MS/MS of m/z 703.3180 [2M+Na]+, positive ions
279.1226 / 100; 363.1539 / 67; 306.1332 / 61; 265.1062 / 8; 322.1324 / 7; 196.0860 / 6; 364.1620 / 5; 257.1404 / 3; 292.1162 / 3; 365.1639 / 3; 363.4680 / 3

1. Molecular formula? C17H20N6O2
2. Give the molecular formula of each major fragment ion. 363.1539 C17H20N6NaO2+, 279.1226 C14H16N4NaO+, 265.1062 C13H14N4NaO+
3. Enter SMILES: COC1CC(c2nc(-c3cccnc3)c[nH]2)N(Cc2nonc2C)C1
4. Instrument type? Bruker timsTOF Pro 2
5. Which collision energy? 60 eV
6. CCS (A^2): 238.1
